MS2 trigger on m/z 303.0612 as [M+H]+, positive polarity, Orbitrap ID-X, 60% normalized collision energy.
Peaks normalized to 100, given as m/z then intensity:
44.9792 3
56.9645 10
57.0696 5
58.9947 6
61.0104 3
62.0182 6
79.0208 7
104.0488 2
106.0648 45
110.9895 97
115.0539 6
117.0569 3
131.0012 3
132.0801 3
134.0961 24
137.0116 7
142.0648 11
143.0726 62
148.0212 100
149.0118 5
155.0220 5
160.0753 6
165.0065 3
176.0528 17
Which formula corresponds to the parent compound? C15H14N2OS2
Structural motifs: amide; aniline nitrogen; benzene ring; thiophene
Structure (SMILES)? c1cccc2c1N(C(=S)NC(=O)c1cccs1)CCC2
